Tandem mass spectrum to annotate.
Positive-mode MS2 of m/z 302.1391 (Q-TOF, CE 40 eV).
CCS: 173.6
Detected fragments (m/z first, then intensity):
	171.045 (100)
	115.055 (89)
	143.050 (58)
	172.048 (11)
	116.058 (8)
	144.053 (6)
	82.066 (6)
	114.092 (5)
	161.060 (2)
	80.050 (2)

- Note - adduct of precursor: [M+H]+
- The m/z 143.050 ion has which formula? C10H7O+
- Molecular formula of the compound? C17H19NO4
- Unsaturation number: 9
- Functional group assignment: amide; alcohol; methoxy; benzene ring; pyrrolidine; furan
- Which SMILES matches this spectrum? COC1CC(CO)N(C(=O)c2cccc(-c3ccoc3)c2)C1
